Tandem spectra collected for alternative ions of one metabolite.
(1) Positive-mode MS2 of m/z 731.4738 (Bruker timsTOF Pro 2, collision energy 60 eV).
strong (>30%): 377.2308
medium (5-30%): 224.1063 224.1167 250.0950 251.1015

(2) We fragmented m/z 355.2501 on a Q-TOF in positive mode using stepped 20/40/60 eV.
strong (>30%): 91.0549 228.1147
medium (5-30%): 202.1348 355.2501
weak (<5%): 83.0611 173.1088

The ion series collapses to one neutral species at 354.2423 from 731.4738 as [2M+Na]+; 354.2428 from 355.2501 as [M+H]+.
{"formula": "C21H30N4O", "fragments": "from the [M+H]+ precursor, 228.1147 C13H14N3O+; 202.1348 C12H16N3+; 91.0549 C7H7+", "smiles": "CCC1CCC(NC(=O)NCCc2nccn2Cc2ccccc2)CC1"}
